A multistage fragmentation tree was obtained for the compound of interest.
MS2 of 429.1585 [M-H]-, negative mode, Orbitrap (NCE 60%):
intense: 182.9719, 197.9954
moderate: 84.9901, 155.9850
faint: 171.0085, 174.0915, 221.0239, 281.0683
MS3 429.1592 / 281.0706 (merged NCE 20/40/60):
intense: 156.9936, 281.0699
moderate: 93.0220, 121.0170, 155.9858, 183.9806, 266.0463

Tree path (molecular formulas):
C23H26ClN2O4-, minus C10H12O gives C13H14ClN2O3-
FORMULA: C23H27ClN2O4
SMILES: COc1cc(OC)c(NC(=O)C2CCCN(C(=O)c3cc(C)cc(C)c3)C2)cc1Cl
